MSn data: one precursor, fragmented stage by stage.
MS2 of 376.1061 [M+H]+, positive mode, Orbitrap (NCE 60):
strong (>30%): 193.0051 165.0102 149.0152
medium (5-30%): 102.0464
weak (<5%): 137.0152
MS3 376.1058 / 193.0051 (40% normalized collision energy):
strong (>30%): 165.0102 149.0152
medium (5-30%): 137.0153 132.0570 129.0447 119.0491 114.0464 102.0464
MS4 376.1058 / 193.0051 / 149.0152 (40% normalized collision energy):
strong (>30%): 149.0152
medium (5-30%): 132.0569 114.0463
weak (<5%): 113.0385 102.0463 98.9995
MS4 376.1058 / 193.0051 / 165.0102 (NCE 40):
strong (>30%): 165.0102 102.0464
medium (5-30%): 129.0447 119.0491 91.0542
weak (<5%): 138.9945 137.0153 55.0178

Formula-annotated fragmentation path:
C18H19ClN3O4+, minus C8H13N3O2 gives C10H6ClO2+, minus CO2 gives C9H6Cl+
C18H19ClN3O4+, minus C8H13N3O2 gives C10H6ClO2+, minus CO gives C9H6ClO+
FORMULA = C18H18ClN3O4
SMILES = COC1CC(c2nnc(C)o2)N(C(=O)C2=Cc3cc(Cl)ccc3OC2)C1
